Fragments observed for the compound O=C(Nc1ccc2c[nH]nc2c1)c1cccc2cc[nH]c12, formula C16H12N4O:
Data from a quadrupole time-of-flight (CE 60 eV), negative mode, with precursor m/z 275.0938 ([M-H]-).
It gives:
S, above 30% of base peak	116.0507 / 141.0455 / 132.0564 / 104.0508 / 158.0360 / 91.0304 / 114.0342
M, 5-30%	115.0423 / 142.0411 / 115.0293 / 131.0480 / 203.0730 / 103.0426 / 130.0399
W, below 5%	102.0347 / 129.0330 / 90.0354
